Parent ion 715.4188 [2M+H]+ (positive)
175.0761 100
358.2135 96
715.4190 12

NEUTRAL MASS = 357.2052
FORMULA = C20H27N3O3
FRAGMENTS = 358.2135 C20H28N3O3+, 175.0761 C11H11O2+
GROUPS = amide, methoxy, urea, benzene ring, piperidine
SMILES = COc1ccc(C(=O)N2CCC3C(C2)NC(=O)N3C(C)C)cc1C1CC1
INSTRUMENT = Bruker timsTOF Pro 2
COLLISION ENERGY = 20/40/60 eV combined
CCS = 267.6
